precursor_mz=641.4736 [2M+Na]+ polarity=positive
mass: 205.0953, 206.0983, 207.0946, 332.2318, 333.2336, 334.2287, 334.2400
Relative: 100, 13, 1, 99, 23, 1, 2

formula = C17H31N3O2
fragments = 332.2318 C17H31N3NaO2+; 205.0953 C9H14N2NaO2+
groups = amide, urea, piperidine
smiles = CCN(C(=O)NCC1CCCN(C(C)=O)C1)C1CC(C)(C)C1
name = 1-[(1-acetylpiperidin-3-yl)methyl]-3-(3,3-dimethylcyclobutyl)-3-ethylurea
instrument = Bruker timsTOF Pro 2
collision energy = 60 eV
ccs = 259.3
